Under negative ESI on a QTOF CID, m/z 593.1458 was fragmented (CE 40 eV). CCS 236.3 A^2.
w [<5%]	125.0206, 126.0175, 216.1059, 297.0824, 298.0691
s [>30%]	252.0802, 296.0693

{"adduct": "[2M-H]-", "formula": "C14H16ClNO4", "fragments": "296.0693 C14H15ClNO4-, 252.0802 C13H15ClNO2-", "groups": "carboxylic acid, amide, benzene ring, aryl chloride", "smiles": "c1(C(=O)NC2(C(=O)O)CCOCC2)ccc(Cl)c(C)c1", "name": "4-(4-chloro-3-methylbenzamido)oxane-4-carboxylic acid"}
